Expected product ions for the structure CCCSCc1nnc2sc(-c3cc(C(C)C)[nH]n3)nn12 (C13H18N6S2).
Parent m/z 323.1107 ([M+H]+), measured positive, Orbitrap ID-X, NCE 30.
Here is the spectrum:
abundant (30-100%): 83.990 247.076 [C10H11N6S+]. less abundant (5-30%): 136.087 222.081 323.111 [C13H19N6S2+]. low abundance (0-5%): 153.048 248.084 [C10H12N6S+].
